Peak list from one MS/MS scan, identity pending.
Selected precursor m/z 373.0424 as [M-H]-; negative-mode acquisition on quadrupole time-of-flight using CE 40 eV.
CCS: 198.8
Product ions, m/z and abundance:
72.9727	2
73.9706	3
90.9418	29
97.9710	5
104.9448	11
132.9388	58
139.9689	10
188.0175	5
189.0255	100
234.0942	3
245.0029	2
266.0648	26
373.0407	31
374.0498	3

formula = C18H15ClN2O3S
smiles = CC(NC(=O)c1snc(O)c1Cl)c1ccc(Oc2ccccc2)cc1
